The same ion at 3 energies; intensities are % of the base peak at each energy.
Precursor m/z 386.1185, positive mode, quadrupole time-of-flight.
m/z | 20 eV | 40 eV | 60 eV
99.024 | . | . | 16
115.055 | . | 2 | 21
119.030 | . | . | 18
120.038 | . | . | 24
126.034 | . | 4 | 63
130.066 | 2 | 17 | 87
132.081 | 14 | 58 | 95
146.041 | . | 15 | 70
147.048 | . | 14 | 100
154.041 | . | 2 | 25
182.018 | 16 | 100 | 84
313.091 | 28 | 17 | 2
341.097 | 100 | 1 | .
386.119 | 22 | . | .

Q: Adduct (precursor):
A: [M+H]+
Q: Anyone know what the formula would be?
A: C19H17ClFN5O
Q: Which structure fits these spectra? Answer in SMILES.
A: NC(=O)C1Cc2ccccc2CN1Cc1cn(-c2ccc(F)c(Cl)c2)nn1
